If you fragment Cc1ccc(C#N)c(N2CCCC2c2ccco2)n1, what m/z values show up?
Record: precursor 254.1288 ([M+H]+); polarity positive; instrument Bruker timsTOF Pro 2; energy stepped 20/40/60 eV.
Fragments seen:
STRONG, 30-100% | 77.039 [C6H5+]	103.055 [C8H7+]	121.065 [C8H9O+]	186.103 [C11H12N3+]
MEDIUM, 5-30% | 90.034 [C6H4N+]	91.055 [C7H7+]	93.070 [C7H9+]	95.050 [C6H7O+]	117.045 [C7H5N2+]	119.061 [C7H7N2+]	134.072 [C7H8N3+]	146.072 [C8H8N3+]	169.077 [C11H9N2+]	172.087 [C10H10N3+]	254.129 [C15H16N3O+]
WEAK, 0-5% | 79.054 [C6H7+]	81.034 [C5H5O+]	159.092 [C10H11N2+]	171.080
CCS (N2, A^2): 154.7
